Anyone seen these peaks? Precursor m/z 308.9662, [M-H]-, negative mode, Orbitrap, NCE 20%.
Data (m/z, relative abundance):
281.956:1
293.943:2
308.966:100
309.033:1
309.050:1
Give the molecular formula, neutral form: C13H8Cl2N2OS
Putative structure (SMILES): CSc1cc(-c2ccc(Cl)cc2Cl)[nH]c(=O)c1C#N
